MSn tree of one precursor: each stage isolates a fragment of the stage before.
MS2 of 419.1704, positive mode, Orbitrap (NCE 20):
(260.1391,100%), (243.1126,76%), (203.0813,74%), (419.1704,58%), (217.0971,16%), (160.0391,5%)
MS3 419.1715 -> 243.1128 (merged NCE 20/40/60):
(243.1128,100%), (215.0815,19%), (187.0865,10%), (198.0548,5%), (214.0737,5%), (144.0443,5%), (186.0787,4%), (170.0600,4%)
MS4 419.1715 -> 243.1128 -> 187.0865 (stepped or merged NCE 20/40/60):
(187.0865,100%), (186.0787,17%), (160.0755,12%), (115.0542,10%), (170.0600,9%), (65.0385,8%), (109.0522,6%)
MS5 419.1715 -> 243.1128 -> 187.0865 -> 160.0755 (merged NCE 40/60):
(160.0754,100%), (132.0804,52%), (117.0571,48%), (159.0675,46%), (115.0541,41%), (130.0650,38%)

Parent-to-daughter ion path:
C23H23N4O4+ -(C9H8N2O2)-> C14H15N2O2+ -(C3H4O)-> C11H11N2O+ -(CHN)-> C10H10NO+
ADDUCT: [M+H]+
FORMULA: C23H22N4O4
SMILES: N(CCn1nc(-c2ccc(OCC)cc2)ccc1=O)C(=O)Cc1noc2ccccc12
